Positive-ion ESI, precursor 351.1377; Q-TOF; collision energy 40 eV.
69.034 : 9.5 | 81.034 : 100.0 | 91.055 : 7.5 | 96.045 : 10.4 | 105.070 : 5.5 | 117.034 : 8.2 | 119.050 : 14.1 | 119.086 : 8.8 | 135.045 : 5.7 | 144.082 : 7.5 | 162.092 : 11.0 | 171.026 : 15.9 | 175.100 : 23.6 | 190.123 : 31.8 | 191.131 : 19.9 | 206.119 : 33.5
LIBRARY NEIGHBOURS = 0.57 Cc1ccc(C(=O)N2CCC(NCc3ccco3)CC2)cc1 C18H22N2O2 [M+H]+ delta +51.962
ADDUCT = [M+H]+
FORMULA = C17H22N2O4S
SMILES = CCN(CC)C(=O)c1cc(S(=O)(=O)NCc2ccco2)ccc1C
